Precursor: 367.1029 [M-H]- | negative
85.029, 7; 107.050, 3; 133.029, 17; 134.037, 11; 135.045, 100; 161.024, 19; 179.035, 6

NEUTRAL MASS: 368.1107
FORMULA: C17H20O9
PRECURSOR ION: C17H19O9-
DIAGNOSTIC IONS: 179.035 = caffeate
CLASS: Organic oxygen compounds > Organooxygen compounds > Alcohols and polyols
NP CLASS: Shikimates and Phenylpropanoids / Phenylpropanoids (C6-C3) / Cinnamic acids and derivatives
SMILES: COC(=O)C1(O)CC(O)C(O)C(OC(=O)C=Cc2ccc(O)c(O)c2)C1
NAME: Methyl chlorogenate
INSTRUMENT: Orbitrap ID-X
COLLISION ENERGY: NCE 60%
